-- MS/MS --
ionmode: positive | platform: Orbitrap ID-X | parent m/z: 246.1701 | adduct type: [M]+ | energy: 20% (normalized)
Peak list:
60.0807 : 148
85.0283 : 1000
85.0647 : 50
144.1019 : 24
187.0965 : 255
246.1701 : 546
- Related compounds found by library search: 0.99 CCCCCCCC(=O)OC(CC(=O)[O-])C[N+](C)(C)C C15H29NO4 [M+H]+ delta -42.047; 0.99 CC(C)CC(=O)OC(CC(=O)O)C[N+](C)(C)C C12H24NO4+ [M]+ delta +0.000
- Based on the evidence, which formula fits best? C12H24NO4+
- Assign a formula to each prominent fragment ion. 187.0965 C9H15O4+; 85.0647 C5H9O+; 85.0283 C4H5O2+; 60.0807 C3H10N+
- What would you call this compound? Valerylcarnitine
- Can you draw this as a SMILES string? CCCCC(=O)OC(CC(=O)O)C[N+](C)(C)C
